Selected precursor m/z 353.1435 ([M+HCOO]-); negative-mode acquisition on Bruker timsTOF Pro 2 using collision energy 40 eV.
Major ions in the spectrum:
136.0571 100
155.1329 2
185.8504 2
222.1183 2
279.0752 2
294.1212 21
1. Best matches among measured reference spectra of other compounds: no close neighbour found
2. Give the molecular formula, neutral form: C15H18F2N4O
3. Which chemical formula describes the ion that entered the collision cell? C16H19F2N4O3-
4. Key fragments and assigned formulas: 136.0571 C8H7FN-
5. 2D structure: O=C(NCCc1ccc(F)cc1F)NC(C)c1cnn(C)c1
